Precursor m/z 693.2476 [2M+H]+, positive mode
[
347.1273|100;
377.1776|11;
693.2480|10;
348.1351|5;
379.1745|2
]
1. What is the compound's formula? C17H19ClN4O2
2. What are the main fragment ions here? 347.1273 C17H20ClN4O2+
3. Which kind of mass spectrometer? Bruker timsTOF Pro 2
4. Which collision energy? 20 eV
5. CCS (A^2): 250.8
